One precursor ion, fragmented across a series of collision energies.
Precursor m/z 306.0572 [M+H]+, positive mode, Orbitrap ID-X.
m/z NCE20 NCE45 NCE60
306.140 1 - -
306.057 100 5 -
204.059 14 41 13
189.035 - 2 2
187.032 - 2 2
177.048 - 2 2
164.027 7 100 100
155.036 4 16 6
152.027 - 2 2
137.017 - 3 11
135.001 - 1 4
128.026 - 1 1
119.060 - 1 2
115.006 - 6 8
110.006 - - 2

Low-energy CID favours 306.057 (C13H13ClN5S+), whereas high-energy CID favours 164.027 (C7H6N3S+).
Q: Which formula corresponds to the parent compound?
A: C13H12ClN5S
Q: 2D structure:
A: Clc1cnn(CC2CN(c3ncnc4ccsc34)C2)c1
